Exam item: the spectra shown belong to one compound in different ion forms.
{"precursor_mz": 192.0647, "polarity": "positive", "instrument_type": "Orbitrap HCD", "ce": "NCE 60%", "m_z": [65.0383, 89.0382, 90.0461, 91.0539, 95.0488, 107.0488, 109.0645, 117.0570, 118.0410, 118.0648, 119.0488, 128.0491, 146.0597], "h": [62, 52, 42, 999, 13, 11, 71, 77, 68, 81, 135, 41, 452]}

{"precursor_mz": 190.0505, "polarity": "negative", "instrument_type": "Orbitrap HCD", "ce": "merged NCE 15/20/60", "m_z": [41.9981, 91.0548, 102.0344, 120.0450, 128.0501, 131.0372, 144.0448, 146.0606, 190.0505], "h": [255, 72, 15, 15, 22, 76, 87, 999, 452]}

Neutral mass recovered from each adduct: 191.0574 from 192.0647 as [M+H]+, 191.0578 from 190.0505 as [M-H]-.
Which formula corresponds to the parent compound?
C10H9NO3
What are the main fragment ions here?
from the [M+H]+ precursor, 146.0597 C9H8NO+; 119.0488 C8H7O+; 118.0648 C8H8N+; 117.0570 C8H7N+; 91.0539 C7H7+
Assigned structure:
O=C(O)CN1Cc2ccccc2C1=O
